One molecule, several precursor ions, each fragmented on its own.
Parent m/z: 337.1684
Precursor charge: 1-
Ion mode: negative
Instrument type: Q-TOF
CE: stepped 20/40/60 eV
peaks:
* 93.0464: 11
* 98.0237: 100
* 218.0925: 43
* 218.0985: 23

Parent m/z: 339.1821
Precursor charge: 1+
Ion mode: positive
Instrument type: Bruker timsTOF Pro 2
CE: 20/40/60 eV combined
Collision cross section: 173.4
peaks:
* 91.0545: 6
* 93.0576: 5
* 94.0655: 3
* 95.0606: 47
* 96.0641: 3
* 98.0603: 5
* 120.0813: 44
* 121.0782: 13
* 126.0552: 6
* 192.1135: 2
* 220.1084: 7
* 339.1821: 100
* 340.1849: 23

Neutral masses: 338.1757 from 337.1684 as [M-H]-; 338.1748 from 339.1821 as [M+H]+.
formula: C19H22N4O2
fragments: from the [M-H]- precursor, 218.0925 C11H12N3O2-, 98.0237 C4H4NO2-, 93.0464 C5H5N2-
smiles: Cc1ccc(N2CC(C(=O)NCCNc3ccncc3)CC2=O)cc1
